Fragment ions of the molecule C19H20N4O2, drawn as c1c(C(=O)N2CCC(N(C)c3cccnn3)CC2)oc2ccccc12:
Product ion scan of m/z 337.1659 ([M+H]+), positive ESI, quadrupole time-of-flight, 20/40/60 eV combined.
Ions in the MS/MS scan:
strong (>30%): 145.0292 [C9H5O2+] 337.1664 [C19H21N4O2+]
medium (5-30%): 228.1024 [C14H14NO2+] 89.0389 [C7H5+] 110.0720 [C5H8N3+]
weak (<5%): 219.1242 [C11H15N4O+] 174.0557 [C10H8NO2+]
